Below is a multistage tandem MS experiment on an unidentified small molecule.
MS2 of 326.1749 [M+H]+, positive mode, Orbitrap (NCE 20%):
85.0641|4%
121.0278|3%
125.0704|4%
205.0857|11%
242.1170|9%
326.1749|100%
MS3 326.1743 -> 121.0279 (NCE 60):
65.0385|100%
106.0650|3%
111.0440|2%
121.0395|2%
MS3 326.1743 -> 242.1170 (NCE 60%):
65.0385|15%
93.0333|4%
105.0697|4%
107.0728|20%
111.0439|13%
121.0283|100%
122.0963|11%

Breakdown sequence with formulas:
C20H24NO3+ -(C13H19NO)-> C7H5O2+
C20H24NO3+ -(C5H8O)-> C15H16NO2+
- Give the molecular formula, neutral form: C20H23NO3
- SMILES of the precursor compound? c1cc(C)c(NC(=O)c2ccc(OCC3CCCO3)cc2)c(C)c1
- State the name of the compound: N-(2,6-dimethylphenyl)-4-(tetrahydro-2-furanylmethoxy)benzamide
